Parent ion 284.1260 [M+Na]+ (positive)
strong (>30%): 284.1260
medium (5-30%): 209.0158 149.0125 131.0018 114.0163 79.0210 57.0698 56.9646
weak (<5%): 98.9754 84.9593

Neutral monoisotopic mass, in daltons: 261.1365. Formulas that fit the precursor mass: C15H19NO3 (+1.1 ppm), C8H19N7OS (-1.5 ppm), C12H20FNO4 (-3.3 ppm), C10H20ClN5O (+4.4 ppm); 5 CHNOPSFCl formulas within 5 ppm. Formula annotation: C15H19NO3. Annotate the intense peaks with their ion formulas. 57.0698 C4H9+. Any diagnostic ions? 57.0698 = butyl cation. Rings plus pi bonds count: 7. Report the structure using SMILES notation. Cc1cccc(C)c1C(=O)N1CCCC(C(=O)O)C1. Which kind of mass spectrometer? Orbitrap ID-X, MSn scans merged into one pseudo-MS2. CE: stepped or merged NCE 20/30/40/60.
